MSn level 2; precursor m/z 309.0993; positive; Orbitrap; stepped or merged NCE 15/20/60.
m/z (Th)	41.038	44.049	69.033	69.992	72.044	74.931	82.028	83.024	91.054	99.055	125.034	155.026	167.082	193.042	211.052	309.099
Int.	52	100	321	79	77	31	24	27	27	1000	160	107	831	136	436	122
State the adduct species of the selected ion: [M+H]+
Formula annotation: C15H17ClN2O3
What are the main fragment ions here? 211.052 C11H12ClO2+; 193.042 C11H10ClO+; 167.082 C8H11N2O2+; 155.026 C8H8ClO+; 125.034 C5H5N2O2+; 99.055 C4H7N2O+; 69.033 C4H5O+; 44.049 C2H6N+
Molecular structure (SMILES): Cc1cc(NC(=O)CCCOc2ccc(Cl)cc2C)no1
